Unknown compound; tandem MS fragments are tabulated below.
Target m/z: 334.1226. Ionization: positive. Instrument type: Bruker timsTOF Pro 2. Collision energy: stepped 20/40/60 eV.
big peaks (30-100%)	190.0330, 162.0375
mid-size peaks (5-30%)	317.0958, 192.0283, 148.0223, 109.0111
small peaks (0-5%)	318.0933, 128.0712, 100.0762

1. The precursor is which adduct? [M+H]+
2. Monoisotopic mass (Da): 333.1147
3. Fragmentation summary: 317.0958 C16H17N2O3S+, 190.0330 C10H8NOS+, 162.0375 C9H8NS+, 148.0223 C8H6NS+, 109.0111 C6H5S+
4. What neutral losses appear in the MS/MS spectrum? H3N (ammonia) to 317.0958
5. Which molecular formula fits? C16H19N3O3S
6. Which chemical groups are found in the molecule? amide; lactam; thioether; benzene ring
7. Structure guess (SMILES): CC(C)(CNC(=O)C12CCC(=O)N1c1ccccc1S2)C(N)=O
8. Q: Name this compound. 2,2-dimethyl-3-({3-oxo-7-thia-2-azatricyclo[6.4.0.0,2,6]dodeca-1(12),8,10-trien-6-yl}formamido)propanamide
